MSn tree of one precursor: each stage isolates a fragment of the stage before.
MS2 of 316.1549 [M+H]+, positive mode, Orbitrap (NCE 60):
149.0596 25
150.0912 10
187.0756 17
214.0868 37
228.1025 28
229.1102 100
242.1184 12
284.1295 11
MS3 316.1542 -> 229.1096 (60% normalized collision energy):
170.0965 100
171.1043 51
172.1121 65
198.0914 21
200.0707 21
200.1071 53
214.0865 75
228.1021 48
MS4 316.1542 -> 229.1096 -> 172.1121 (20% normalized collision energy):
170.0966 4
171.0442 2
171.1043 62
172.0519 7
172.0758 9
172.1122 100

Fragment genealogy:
C18H22NO4+ -(C4H7O2)-> C14H15NO2+ -(C2HO2)-> C12H14N+
Q: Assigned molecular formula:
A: C18H21NO4
Q: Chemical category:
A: Alkaloids and derivatives / Cephalotaxus alkaloids
Q: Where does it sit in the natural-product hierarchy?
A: Alkaloids / Tyrosine alkaloids / Cephalotaxus alkaloids
Q: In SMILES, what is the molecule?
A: COC1=CC23CCCN2CCc2cc4c(cc2C3C1O)OCO4
Q: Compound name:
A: Cephalotaxine
